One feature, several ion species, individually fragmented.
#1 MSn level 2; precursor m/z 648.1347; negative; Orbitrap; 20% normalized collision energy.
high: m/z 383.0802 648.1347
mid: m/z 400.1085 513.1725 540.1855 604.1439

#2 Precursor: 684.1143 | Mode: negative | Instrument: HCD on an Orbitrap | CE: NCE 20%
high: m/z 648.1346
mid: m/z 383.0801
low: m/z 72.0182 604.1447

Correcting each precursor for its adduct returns 649.1420 from 648.1347 as [M-H]-, 649.1449 from 684.1143 as [M+Cl]-.
What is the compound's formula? C31H25F2N5O7S. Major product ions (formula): from the [M-H]- precursor, 604.1439 C30H24F2N5O5S-; 400.1085 C18H18N5O4S-. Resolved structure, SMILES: N(c1cc(Oc2cc(F)cc(F)c2)cc(C(=O)O)c1)c1c(S(=O)(=O)NC2CC2)cnc2cc(-c3cnc(OC)nc3OC)ccc12.
